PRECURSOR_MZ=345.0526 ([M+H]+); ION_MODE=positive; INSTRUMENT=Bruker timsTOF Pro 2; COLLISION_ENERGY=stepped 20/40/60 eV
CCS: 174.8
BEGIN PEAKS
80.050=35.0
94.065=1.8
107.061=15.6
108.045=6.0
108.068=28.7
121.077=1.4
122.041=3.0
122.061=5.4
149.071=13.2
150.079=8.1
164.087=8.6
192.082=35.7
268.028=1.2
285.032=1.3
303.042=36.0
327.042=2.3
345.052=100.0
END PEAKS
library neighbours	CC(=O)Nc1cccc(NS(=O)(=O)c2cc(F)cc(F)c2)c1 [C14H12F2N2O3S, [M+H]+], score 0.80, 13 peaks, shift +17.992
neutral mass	344.0442
formula	C14H11F3N2O3S
precursor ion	C14H12F3N2O3S+
fragments	303.042 C12H10F3N2O2S+, 150.079 C8H10N2O+, 149.071 C8H9N2O+, 108.068 C6H8N2+, 107.061 C6H7N2+
neutral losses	C2H2O (ketene) to 303.042
smiles	CC(=O)Nc1cccc(NS(=O)(=O)c2ccc(F)c(F)c2F)c1
